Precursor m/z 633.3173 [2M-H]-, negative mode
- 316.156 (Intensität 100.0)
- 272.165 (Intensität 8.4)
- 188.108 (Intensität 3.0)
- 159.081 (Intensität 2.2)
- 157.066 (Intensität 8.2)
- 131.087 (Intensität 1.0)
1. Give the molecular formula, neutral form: C18H23NO4
2. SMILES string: Cc1ccccc1C1CC1C(=O)N(CC(=O)O)C1CCOCC1
3. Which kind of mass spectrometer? Bruker timsTOF Pro 2
4. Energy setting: 20/40/60 eV combined
5. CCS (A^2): 251.4
